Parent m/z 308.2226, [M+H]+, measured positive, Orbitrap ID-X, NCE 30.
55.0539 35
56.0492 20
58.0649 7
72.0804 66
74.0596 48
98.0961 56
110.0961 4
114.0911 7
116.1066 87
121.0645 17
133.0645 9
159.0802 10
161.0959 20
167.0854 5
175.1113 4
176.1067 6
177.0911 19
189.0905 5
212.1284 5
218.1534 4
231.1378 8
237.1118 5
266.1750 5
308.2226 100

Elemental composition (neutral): C18H29NO3
Peak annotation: 177.0911 C11H13O2+, 161.0959 C11H13O+, 116.1066 C6H14NO+, 98.0961 C6H12N+, 74.0596 C3H8NO+, 72.0804 C4H10N+, 56.0492 C3H6N+, 55.0539 C4H7+
Annotated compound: Levobetaxolol
Structure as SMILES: CC(C)NCC(O)COc1ccc(CCOCC2CC2)cc1
